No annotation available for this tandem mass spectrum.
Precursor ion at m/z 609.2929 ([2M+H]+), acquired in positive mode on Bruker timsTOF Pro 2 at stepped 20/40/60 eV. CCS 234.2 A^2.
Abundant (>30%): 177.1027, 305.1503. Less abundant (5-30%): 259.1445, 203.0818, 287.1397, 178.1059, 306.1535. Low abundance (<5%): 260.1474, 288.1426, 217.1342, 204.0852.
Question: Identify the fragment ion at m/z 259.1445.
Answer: C15H19N2O2+
Question: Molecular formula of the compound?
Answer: C16H20N2O4
Question: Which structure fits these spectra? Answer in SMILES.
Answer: CC(C)(CC(=O)Nc1cccc(N2CCCC2=O)c1)C(=O)O
Question: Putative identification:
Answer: 2,2-dimethyl-3-{[3-(2-oxopyrrolidin-1-yl)phenyl]carbamoyl}propanoic acid
